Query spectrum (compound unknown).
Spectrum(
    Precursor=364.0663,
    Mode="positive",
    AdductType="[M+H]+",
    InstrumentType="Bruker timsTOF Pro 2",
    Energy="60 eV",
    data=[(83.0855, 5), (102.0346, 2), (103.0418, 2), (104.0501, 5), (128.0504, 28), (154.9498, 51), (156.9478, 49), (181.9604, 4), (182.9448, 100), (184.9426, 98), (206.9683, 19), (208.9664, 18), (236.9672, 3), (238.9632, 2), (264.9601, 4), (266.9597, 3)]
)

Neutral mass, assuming [M+H]+: 364.0663 - 1.0073 = 363.0590 Da.
Allowing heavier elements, C16H18BrN3O2 fits at +2.2 ppm (RDBE 9).
So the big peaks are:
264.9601 C10H6BrN2O2+, loss of C6H13N
236.9672 C9H6BrN2O+, loss of C7H13NO
154.9498 C6H4Br+, loss of C10H15N3O2
83.0855 C6H11+, loss of C10H8BrN3O2
Parts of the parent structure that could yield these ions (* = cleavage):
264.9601 *C(=O)Cc1noc(-c2ccccc2Br)n1
236.9672 *Cc1noc(-c2ccccc2Br)n1
154.9498 *c1ccccc1Br
83.0855 *C1CCCCC1
The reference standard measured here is 2-[5-(2-bromophenyl)-1,2,4-oxadiazol-3-yl]-N-cyclohexylacetamide, C16H18BrN3O2, O=C(Cc1noc(-c2ccccc2Br)n1)NC1CCCCC1.
